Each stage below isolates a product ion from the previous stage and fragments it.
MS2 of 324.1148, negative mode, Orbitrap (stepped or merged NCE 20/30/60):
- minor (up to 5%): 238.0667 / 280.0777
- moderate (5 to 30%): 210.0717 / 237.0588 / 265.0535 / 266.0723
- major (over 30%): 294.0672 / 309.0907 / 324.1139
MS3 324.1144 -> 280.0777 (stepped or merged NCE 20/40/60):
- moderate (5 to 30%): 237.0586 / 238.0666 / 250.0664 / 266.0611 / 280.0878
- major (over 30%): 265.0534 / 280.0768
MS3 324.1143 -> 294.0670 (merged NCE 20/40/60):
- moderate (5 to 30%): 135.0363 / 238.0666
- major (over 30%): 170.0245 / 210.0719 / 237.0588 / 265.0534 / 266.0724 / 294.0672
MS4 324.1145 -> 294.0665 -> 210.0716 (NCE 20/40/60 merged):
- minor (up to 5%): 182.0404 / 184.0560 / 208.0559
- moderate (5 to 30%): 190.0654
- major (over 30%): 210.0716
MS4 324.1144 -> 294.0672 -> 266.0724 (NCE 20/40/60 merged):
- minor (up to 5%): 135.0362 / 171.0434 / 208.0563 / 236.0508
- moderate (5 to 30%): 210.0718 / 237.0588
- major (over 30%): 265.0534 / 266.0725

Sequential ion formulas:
C18H15FN3O2- -(CH4N2)-> C17H11FNO2-
C18H15FN3O2- -(C2H6)-> C16H9FN3O2- -(CO)-> C15H9FN3O-
Q: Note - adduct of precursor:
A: [M-H]-
Q: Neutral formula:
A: C18H16FN3O2
Q: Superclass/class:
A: Phenol ethers / Anisoles
Q: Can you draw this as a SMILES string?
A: COc1cc2c(cc1OC)-c1[nH]nc(Nc3cccc(F)c3)c1C2
